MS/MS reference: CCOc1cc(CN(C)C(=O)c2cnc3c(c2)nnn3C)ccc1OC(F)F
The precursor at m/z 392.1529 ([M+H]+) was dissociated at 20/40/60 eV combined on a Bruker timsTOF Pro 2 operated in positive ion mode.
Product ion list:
30-100%	133.0400,153.0351 [C8H6FO2+],324.1094 [C16H14N5O3+],372.1473 [C18H19FN5O3+]
5-30%	105.0338 [C7H5O+],181.0666,392.1533 [C18H20F2N5O3+]
